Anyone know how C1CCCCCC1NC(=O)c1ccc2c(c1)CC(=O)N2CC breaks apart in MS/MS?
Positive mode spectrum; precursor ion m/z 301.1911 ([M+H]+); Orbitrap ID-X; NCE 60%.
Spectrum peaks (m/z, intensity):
{"peak_list": [[188.0707, 100, "C11H10NO2+"], [55.0541, 45, "C4H7+"], [162.0913, 41, "C10H12NO+"], [160.0392, 17, "C9H6NO2+"], [134.0962, 16, "C9H12N+"], [91.0539, 7, "C7H7+"], [134.0599, 6, "C8H8NO+"], [160.0755, 5, "C10H10NO+"], [178.0864, 5], [205.0972, 5, "C11H13N2O2+"], [106.0649, 4, "C7H8N+"], [69.0696, 4, "C5H9+"]]}
